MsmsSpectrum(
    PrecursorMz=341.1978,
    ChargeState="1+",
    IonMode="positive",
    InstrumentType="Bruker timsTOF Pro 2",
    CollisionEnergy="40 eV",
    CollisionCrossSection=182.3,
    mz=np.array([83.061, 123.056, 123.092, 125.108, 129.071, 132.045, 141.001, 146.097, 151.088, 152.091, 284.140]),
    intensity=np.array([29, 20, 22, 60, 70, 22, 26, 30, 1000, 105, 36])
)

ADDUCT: [M+H]+
FORMULA: C19H24N4O2
FRAGMENTS: 284.140 C16H18N3O2+, 151.088 C8H11N2O+, 125.108 C7H13N2+
RDBE: 10
NAME: N-{[4-(cyclopropylcarbamoyl)phenyl]methyl}-3-methyl-5-(propan-2-yl)-1H-pyrazole-4-carboxamide
SMILES: [nH]1nc(C)c(C(=O)NCc2ccc(C(=O)NC3CC3)cc2)c1C(C)C
